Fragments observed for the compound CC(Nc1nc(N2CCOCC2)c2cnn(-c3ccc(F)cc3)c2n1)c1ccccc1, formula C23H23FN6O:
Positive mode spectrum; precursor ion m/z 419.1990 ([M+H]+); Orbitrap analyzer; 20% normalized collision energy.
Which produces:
71.0853 -> I=2
105.0696 -> I=22
315.1366 -> I=34
419.1990 -> I=100
